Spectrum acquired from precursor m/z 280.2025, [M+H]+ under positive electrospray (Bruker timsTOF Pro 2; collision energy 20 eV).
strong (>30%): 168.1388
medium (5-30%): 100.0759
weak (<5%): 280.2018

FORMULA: C15H25N3O2
SMILES: C(c1nnc(C(C)C)o1)N1CCOCC1CC1CCC1
NAME: 3-(cyclobutylmethyl)-4-{[5-(propan-2-yl)-1,3,4-oxadiazol-2-yl]methyl}morpholine
